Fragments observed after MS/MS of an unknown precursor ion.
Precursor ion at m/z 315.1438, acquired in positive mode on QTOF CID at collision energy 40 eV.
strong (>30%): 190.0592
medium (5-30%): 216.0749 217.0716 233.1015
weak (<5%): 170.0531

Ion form [M+H]+; neutral M computed as 315.1438 - 1.0073 = 314.1365.
Mass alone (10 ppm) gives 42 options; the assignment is C14H17F3N4O, error +3.4 ppm, RDBE 7.
Fragment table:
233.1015 C9H12F3N4+, loss of C5H6O
217.0716 C8H8F3N4+, loss of C6H10O
216.0749 C9H9F3N3+, loss of C5H9NO
190.0592 C7H7F3N3+, loss of C7H11NO
Portions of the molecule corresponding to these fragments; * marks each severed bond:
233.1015 *N1CCN(c2nccc(C(F)(F)F)n2)CC1
216.0749 *CCN(CC*)c1nccc(C(F)(F)F)n1
With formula C14H17F3N4O, the structure that explains the spectrum is C=CCCC(=O)N1CCN(c2nccc(C(F)(F)F)n2)CC1.
